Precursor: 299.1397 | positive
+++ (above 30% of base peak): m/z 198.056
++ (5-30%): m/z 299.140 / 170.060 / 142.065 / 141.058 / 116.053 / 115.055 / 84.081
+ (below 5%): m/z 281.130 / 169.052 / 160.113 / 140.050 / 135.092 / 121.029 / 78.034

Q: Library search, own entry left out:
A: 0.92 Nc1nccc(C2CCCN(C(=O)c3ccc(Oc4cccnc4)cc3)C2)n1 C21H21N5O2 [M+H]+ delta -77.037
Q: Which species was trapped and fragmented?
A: [M+H]+
Q: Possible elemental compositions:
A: C17H18N2O3 (+2.3 ppm), C12H19ClN6O (+5.2 ppm), C17H21ClF2 (+8.2 ppm); 33 CHNOPSFCl formulas within 10 ppm
Q: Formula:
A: C17H18N2O3
Q: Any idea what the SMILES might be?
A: O=C(c1ccc(Oc2cccnc2)cc1)N1CCCC1CO
Q: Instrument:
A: Bruker timsTOF Pro 2
Q: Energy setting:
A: stepped 20/40/60 eV
Q: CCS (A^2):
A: 175.8
